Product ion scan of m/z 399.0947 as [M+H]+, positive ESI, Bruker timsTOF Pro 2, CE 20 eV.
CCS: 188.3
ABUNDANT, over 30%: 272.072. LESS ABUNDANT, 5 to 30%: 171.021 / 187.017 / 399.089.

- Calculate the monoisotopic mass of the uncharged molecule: 398.0872
- Neutral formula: C13H17F3N4O5S
- Annotated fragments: 187.017 C6H7N2O3S+
- Assigned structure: Cn1cc(S(=O)(=O)N2CCCC2C(=O)NCC(F)(F)F)c(=O)n(C)c1=O
